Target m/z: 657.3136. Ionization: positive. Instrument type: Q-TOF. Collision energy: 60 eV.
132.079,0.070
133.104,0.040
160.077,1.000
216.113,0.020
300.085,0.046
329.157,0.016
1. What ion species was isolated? [2M+H]+
2. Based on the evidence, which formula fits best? C17H20N4O3
3. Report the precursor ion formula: C34H41N8O6+
4. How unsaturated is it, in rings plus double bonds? 10
5. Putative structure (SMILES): Cc1noc(C2CC(O)CN2C(=O)c2ccc3c(c2)N(C)CC3)n1
